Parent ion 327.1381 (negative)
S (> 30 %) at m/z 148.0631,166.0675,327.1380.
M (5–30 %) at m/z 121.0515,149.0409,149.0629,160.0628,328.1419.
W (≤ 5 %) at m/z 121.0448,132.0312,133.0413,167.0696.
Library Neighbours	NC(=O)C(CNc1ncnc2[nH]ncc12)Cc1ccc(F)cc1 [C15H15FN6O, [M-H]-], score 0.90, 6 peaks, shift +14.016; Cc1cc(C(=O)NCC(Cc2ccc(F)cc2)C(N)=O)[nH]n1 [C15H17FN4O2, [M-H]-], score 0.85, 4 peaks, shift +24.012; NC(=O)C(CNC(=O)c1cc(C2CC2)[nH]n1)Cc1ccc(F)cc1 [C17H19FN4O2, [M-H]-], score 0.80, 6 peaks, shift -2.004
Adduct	[M-H]-
Neutral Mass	328.1448
Candidate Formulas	C13H26F2N2OS2 (-0.3 ppm), C16H17FN6O (+1.8 ppm), C17H25ClO4 (+3.8 ppm), C15H27ClF2OS (+4.4 ppm); 50 CHNOPSFCl formulas within 10 ppm
Formula	C16H17FN6O
Fragments	166.0675 C9H9FNO-; 160.0628 C7H6N5-; 149.0409 C9H6FO-; 148.0631 C6H6N5-; 121.0515 C5H5N4-
Groups	amide, benzene ring, pyrazole, pyrimidine, aryl fluoride
Smiles	Cn1ncc2c(NCC(Cc3ccc(F)cc3)C(N)=O)ncnc21
Instrument	Bruker timsTOF Pro 2
Collision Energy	20/40/60 eV combined
Ccs	177.6
